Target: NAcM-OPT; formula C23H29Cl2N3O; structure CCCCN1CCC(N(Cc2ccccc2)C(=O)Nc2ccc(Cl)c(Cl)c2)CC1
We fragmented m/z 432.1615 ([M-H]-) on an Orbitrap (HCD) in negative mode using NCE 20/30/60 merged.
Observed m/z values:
41.998:241[CNO-] 144.962:143[C6H3Cl2-] 149.975:53[C7HClNO-] 159.972:134[C6H4Cl2N-] 185.952:85[C7H2Cl2NO-] 432.160:999[C23H28Cl2N3O-]
